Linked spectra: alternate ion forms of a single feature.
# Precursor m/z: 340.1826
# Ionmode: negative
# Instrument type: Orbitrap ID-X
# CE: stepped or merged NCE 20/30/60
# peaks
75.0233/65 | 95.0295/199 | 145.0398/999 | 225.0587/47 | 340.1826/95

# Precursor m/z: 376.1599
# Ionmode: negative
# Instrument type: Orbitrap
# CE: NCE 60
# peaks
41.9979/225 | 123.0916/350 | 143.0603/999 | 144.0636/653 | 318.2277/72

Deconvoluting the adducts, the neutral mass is 341.1899 from 340.1826 as [M-H]-; 341.1905 from 376.1599 as [M+Cl]-.
Which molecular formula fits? C20H24FN3O
Interpreted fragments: from the [M+Cl]- precursor, 41.9979 CNO-
Best-matching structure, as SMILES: CCN(CC)CCN1C(=O)c2ccccc2NC1c1cccc(F)c1
